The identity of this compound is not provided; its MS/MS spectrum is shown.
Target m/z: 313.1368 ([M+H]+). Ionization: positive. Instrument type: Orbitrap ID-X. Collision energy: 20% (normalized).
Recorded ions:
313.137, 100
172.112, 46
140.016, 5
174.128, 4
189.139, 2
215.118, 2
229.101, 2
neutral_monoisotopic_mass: 312.1296. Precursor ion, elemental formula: C18H21N2OS+. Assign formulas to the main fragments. 174.128 C12H16N+, 172.112 C12H14N+, 140.016 C6H6NOS+. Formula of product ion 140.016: C6H6NOS+. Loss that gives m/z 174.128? C6H5NOS. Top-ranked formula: C18H20N2OS. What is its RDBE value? 10. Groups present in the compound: amide, benzene ring, thiophene. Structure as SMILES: O=C(Cc1cccs1)NN=C(C)c1ccc2c(c1)CCCC2.
